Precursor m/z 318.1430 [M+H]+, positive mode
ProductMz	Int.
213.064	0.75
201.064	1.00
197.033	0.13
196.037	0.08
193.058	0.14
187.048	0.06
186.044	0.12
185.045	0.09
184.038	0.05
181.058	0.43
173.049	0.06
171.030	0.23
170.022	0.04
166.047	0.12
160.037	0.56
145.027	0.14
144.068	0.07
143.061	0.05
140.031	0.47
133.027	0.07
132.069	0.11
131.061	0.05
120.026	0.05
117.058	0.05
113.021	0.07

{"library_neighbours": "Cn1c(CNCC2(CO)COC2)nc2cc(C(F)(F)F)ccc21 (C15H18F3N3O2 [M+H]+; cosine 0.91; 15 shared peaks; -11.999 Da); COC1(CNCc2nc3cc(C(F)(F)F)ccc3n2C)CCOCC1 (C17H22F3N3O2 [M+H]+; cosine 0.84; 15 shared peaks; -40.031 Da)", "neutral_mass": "317.1351", "candidate_formulas": "C14H18F3N3O2 (+1.9 ppm), C9H19ClF3N7 (+4.6 ppm), C10H25FN3O3PS (+6.0 ppm); 39 CHNOPSFCl formulas within 10 ppm", "formula": "C14H18F3N3O2", "fragments": "213.064 C10H8F3N2+, 201.064 C9H8F3N2+, 197.033 C9H4F3N2+, 196.037 C10H5F3N+, 187.048 C8H6F3N2+, 181.058 C9H7F2N2+, 173.049 C10H6FN2+, 144.068 C9H8N2+", "rdbe": "6", "smiles": "c1(CNC(C)(CO)CO)nc2cc(C(F)(F)F)ccc2n1C", "instrument": "Bruker timsTOF Pro 2", "collision_energy": "60 eV", "ccs": "171.0"}
